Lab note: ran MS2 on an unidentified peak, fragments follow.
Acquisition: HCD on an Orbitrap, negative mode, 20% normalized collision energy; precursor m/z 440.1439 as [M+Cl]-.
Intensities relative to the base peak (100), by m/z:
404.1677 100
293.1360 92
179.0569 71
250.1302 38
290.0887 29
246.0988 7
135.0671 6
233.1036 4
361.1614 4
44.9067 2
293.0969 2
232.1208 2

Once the [M+Cl]- adduct is accounted for, M = 440.1439 - 34.9694 = 405.1745 Da.
Candidates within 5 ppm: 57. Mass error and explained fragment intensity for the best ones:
C18H24FN7OS -0.5 ppm, 99%
C16H26F2N5O3P +0.9 ppm, 99%
C17H31N3O4S2 -2.7 ppm, 98%
C15H25F2N7O2S -3.3 ppm, 97%
C17H23N7O5 -3.9 ppm, 99%
Rather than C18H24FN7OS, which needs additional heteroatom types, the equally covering C17H23N7O5 is selected (-3.9 ppm, RDBE 10).
Proposed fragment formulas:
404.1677 C17H22N7O5-, loss of hydrogen chloride (ClH)
293.1360 C12H17N6O3-, loss of C5H6ClNO2
290.0887 C12H12N5O4-, loss of C5H11ClN2O
250.1302 C11H16N5O2-, loss of C6H7ClN2O3
246.0988 C11H12N5O2-, loss of C6H11ClN2O3
179.0569 C7H7N4O2-, loss of C10H16ClN3O3
135.0671 C6H7N4-, loss of C11H16ClN3O5
Assigned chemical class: Organic acids and derivatives > Carboxylic acids and derivatives > Amino acids, peptides, and analogues
These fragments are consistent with Taltirelin, C17H23N7O5 (CN1C(=O)CC(C(=O)NC(Cc2cnc[nH]2)C(=O)N2CCCC2C(N)=O)NC1=O).
